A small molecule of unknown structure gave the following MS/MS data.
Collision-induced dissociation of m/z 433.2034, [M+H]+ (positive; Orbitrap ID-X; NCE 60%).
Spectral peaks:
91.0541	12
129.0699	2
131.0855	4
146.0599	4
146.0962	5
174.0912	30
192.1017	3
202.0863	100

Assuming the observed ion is [M+H]+, M is 433.2034 - 1.0073 = 432.1961 Da.
Mass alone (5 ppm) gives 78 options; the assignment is C25H25FN4O2, error -0.1 ppm, RDBE 15.
Fragment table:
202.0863 C12H12NO2+, loss of C13H14FN3
174.0912 C11H12NO+, loss of C14H14FN3O
146.0962 C10H12N+, loss of C15H14FN3O2
146.0599 C9H8NO+, loss of C16H18FN3O
131.0855 C10H11+, loss of C15H15FN4O2
91.0541 C7H7+, loss of C18H19FN4O2
Substructure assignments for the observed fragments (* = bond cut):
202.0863 *C(=O)c1ccc(C)c(N2CCCC2=O)c1
174.0912 *c1ccc(C)c(N2CCCC2=O)c1
91.0541 *c1ccc(C)c(*)c1
Final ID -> Cc1ccc(C(=O)N2CCCn3nc(-c4ccc(F)cc4)cc3C2)cc1N1CCCC1=O | C25H25FN4O2
